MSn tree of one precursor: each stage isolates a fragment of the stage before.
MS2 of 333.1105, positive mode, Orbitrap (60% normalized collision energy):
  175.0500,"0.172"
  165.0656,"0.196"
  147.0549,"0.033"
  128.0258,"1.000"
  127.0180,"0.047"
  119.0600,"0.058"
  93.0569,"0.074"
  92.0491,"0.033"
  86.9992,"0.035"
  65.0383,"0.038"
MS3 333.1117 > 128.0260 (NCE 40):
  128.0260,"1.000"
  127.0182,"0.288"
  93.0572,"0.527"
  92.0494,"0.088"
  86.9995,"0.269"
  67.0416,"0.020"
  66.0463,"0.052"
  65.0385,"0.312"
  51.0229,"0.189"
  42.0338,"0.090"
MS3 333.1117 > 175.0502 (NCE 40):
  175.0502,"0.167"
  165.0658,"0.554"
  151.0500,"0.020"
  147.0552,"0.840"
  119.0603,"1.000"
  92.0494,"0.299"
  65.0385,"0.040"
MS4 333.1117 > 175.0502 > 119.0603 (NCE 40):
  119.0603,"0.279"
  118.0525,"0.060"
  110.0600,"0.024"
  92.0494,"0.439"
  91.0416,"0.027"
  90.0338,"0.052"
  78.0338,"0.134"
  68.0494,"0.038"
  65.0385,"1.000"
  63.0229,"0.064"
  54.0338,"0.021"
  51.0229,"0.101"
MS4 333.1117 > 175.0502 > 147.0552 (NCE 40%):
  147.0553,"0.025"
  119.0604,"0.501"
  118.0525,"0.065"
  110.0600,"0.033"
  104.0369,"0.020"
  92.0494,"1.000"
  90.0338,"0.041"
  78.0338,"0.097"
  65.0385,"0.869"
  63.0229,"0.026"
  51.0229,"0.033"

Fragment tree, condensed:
C16H18ClN4O2+ -(C10H11N3O2)-> C6H7ClN+
C16H18ClN4O2+ -(C7H11ClN2)-> C9H7N2O2+ -(C2O2)-> C7H7N2+
C16H18ClN4O2+ -(C7H11ClN2)-> C9H7N2O2+ -(CO)-> C8H7N2O+
Adduct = [M+H]+
Formula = C16H17ClN4O2
Smiles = CN(Cc1cc(Cl)cn1C)C(=O)c1ccc2[nH]c(=O)n(C)c2c1
Name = N-[(4-chloro-1-methyl-1H-pyrrol-2-yl)methyl]-N,3-dimethyl-2-oxo-2,3-dihydro-1H-1,3-benzodiazole-5-carboxamide
